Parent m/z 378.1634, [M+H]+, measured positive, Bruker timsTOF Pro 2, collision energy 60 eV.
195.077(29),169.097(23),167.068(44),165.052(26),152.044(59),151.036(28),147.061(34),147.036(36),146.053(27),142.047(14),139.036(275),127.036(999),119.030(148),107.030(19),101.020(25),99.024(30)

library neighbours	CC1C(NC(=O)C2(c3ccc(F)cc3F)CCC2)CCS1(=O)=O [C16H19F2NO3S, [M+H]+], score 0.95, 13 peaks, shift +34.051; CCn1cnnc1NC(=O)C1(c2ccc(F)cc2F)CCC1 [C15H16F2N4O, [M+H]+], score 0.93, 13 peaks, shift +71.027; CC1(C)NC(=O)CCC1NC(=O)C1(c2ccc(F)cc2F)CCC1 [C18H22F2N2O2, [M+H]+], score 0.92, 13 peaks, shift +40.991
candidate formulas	C17H26F2NO4P (-1.7 ppm), C11H20FN9O5 (-2.7 ppm), C19H21F2N3O3 (+2.7 ppm), C12H24N7O5P (-4.1 ppm), C14H24FN5O4S (+7.5 ppm); 94 CHNOPSFCl formulas within 10 ppm
formula	C19H21F2N3O3
groups	urea; benzene ring; aryl fluoride
smiles	O=C(NCC1(c2ccc(F)cc2F)CC1)Nc1cc(C2CCOCC2)on1
name	3-{[1-(2,4-difluorophenyl)cyclopropyl]methyl}-1-[5-(oxan-4-yl)-1,2-oxazol-3-yl]urea
